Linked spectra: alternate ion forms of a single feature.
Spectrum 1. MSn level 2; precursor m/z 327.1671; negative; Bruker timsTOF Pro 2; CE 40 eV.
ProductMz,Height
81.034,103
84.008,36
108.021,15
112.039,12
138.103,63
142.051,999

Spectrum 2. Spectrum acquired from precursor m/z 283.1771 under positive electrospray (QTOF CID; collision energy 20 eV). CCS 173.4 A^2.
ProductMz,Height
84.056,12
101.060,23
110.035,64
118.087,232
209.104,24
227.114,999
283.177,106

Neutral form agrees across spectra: 282.1689 from 327.1671 as [M+HCOO]-; 282.1698 from 283.1771 as [M+H]+.
Formula: C13H22N4O3
Fragments: from the [M+HCOO]- precursor, 142.051 C6H8NO3-; 138.103 C7H12N3-; 84.008 C3H2NO2-; 81.034 C5H5O-
Smiles: CC(C)(C)n1cc(NC(=O)NC2(CO)CCOC2)cn1
